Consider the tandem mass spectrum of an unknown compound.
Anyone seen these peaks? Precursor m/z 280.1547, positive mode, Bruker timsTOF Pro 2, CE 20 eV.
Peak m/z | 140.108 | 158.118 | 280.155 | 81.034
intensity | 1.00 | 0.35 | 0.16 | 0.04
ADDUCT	[M+H]+
FORMULA	C15H21NO4
SMILES	O=C(O)CCC1CCCCN1C(=O)CCc1ccco1
